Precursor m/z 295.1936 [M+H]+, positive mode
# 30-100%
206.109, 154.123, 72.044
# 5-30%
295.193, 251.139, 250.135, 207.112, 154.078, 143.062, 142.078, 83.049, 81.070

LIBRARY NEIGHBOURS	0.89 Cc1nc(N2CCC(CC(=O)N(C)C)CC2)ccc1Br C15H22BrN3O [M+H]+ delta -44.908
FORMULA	C15H23FN4O
PRECURSOR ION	C15H24FN4O+
FRAGMENTS	250.135 C13H17FN3O+, 206.109 C11H13FN3+, 154.123 C9H16NO+, 154.078 C7H9FN3+, 72.044 C3H6NO+
SMILES	CCc1ncnc(N2CCC(CC(=O)N(C)C)CC2)c1F
INSTRUMENT	Bruker timsTOF Pro 2
COLLISION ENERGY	40 eV
CCS	171.6
